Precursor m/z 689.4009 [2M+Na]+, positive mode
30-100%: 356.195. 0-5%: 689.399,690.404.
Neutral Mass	333.2052
Formula	C18H27N3O3
Fragments	356.195 C18H27N3NaO3+
Instrument	Bruker timsTOF Pro 2
Collision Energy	20/40/60 eV combined
Ccs	272.9
